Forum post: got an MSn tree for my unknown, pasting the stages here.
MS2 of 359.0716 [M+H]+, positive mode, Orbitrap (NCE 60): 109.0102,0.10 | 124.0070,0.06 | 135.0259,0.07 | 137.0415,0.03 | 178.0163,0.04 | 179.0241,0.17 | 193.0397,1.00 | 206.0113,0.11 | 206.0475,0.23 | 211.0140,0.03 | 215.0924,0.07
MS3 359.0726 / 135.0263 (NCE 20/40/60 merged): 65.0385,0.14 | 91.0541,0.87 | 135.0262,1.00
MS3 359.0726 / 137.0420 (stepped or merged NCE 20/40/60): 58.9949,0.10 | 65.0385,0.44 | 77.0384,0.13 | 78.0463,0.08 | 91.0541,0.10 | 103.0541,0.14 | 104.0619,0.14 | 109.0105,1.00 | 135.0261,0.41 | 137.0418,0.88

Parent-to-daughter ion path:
C17H16ClN4OS+, minus C9H9ClN4O gives C8H7S+
C17H16ClN4OS+, minus C9H7ClN4O gives C8H9S+
- Candidate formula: C17H15ClN4OS
- Identify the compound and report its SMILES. O=C(NCCSc1ccccc1)c1cc(-n2cnnc2)ccc1Cl
